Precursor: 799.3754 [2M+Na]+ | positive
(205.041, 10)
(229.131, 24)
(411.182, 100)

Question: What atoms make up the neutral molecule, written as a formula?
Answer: C20H28N4O2S
Question: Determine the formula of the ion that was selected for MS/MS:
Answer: C40H56N8NaO4S2+
Question: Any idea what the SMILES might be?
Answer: CCOc1ccccc1N1CCN(C(=O)NCCc2ncc(CC)s2)CC1
Question: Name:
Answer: 4-(2-ethoxyphenyl)-N-[2-(5-ethyl-1,3-thiazol-2-yl)ethyl]piperazine-1-carboxamide
Question: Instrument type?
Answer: Bruker timsTOF Pro 2
Question: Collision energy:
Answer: 60 eV
Question: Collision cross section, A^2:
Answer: 286.2
